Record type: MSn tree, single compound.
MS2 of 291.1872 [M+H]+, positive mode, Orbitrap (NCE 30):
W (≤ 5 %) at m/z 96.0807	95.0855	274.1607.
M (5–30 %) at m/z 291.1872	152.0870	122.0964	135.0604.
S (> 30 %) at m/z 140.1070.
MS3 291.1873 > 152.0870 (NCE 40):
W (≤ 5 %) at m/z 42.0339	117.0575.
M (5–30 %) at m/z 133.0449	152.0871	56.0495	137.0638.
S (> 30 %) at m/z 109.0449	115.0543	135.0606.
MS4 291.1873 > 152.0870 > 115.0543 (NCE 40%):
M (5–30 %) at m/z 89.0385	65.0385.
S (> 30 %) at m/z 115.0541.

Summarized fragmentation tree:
C17H24FN2O+ -(C8H13NO)-> C9H11FN+ -(FH4N)-> C9H7+
1. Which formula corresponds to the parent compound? C17H23FN2O
2. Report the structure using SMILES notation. O=C(CCC1CCNCC1)NC1CC1c1cccc(F)c1
